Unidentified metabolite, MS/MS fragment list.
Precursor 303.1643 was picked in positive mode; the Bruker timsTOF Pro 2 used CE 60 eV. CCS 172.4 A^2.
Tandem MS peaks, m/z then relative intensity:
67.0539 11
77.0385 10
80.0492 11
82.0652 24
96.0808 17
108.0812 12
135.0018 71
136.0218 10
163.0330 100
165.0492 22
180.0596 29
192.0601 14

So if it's [M+H]+, the molecule itself is 303.1643 - 1.0073 = 302.1570 Da.
Against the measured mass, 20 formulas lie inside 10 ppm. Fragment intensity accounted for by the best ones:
C11H25F2N2O3P -0.2 ppm, 71%
C16H22N4S +1.7 ppm, 100%
C15H24ClFN2O +3.0 ppm, 100%
C14H24FN2O2P +3.6 ppm, 97%
C13H20F2N4O2 +5.3 ppm, 100%
Tie-break: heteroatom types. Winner C16H22N4S (+1.7 ppm, RDBE 8); runner-up C13H20F2N4O2 needs more element kinds.
Key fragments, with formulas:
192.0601 C9H10N3S+, loss of C7H13N
180.0596 C8H10N3S+, loss of C8H13N
165.0492 C8H9N2S+, loss of C8H14N2
163.0330 C8H7N2S+, loss of C8H16N2
135.0018 C6H3N2S+, loss of C10H20N2
96.0808 C6H10N+, loss of C10H13N3S
82.0652 C5H8N+, loss of C11H15N3S
Substructure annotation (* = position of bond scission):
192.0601 *CNc1nc(CC)nc2sccc12
180.0596 *Nc1nc(CC)nc2sccc12
165.0492 *c1nc(CC)nc2sccc12
163.0330 *c1nc(CC)nc2sccc12
Assigned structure CCc1nc(NCC2(C3CC3)CCNC2)c2ccsc2n1; molecular formula C16H22N4S.
